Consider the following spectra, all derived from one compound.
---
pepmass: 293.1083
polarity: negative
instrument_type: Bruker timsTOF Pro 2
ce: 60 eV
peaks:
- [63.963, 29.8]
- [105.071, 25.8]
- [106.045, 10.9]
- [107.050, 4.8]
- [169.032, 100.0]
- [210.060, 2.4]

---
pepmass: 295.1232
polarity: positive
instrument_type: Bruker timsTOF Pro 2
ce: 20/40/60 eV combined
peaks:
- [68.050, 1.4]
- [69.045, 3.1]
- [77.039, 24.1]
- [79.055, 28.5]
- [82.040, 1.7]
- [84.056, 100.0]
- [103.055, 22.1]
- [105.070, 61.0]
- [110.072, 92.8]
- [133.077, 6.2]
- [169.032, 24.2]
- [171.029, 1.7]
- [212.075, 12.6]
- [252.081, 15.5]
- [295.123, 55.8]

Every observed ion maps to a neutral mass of 294.1156 from 293.1083 as [M-H]-; 294.1159 from 295.1232 as [M+H]+.
Which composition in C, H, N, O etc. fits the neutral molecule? C13H18N4O2S
Peak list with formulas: from the [M+H]+ precursor, 169.032 C8H9O2S+, 110.072 C5H8N3+, 105.070 C8H9+, 84.056 C3H6N3+, 79.055 C6H7+
Structure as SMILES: CCc1ccc(S(=O)(=O)NC(C)c2nncn2C)cc1
Name: 4-ethyl-N-[1-(4-methyl-4H-1,2,4-triazol-3-yl)ethyl]benzene-1-sulfonamide
